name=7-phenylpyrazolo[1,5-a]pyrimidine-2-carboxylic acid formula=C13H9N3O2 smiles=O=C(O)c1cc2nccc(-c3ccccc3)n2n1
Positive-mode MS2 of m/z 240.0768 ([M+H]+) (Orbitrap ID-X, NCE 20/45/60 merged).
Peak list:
103.0418 | 4 / 103.0543 | 13 / 115.0543 | 9 / 128.0495 | 15 / 129.0573 | 4 / 140.0496 | 20 / 146.0601 | 4 / 153.0448 | 10 / 167.0606 | 10 / 194.0714 | 11 / 196.0870 | 4 / 240.0768 | 100
